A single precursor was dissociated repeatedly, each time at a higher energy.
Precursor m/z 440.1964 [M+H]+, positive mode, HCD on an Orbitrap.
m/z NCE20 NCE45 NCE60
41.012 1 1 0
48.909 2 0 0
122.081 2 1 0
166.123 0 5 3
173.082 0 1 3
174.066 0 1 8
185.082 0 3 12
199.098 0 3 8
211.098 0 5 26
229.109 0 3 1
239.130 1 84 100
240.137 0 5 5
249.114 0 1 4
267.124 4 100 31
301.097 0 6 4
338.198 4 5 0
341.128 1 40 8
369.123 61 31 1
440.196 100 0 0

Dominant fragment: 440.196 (C22H27ClN7O+) at low energy, 239.130 (C14H15N4+) at high energy.
{"fragments": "369.123 C18H18ClN6O+; 341.128 C17H18ClN6+; 267.124 C15H15N4O+; 239.130 C14H15N4+; 211.098 C12H11N4+; 185.082 C10H9N4+", "formula": "C22H26ClN7O", "smiles": "O=C(C1CCCN(c2ccc3[nH]c(C4(n5cc(Cl)cn5)CC4)nc3n2)C1)N1CCCC1"}
